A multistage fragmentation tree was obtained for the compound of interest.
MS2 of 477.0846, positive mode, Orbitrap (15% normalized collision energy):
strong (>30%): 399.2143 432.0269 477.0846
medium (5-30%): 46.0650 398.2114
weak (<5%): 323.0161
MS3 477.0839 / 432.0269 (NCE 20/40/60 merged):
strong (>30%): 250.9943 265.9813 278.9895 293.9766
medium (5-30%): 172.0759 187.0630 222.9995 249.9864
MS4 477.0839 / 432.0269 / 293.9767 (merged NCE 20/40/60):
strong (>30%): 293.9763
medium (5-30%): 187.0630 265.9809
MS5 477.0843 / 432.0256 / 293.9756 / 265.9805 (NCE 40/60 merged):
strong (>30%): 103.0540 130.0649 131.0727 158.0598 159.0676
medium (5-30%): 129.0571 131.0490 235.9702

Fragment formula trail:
C22H26BrN2O3S+, minus C2H7N gives C20H19BrNO3S+, minus C8H10S gives C12H9BrNO3+, minus CO gives C11H9BrNO2+
Q: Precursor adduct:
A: [M+H]+
Q: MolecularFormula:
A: C22H25BrN2O3S
Q: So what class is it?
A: Indoles and derivatives / Indolecarboxylic acids and derivatives
Q: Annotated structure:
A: CCOC(=O)c1c(CSc2ccccc2)n(C)c2cc(Br)c(O)c(CN(C)C)c12
Q: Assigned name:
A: Arbidol
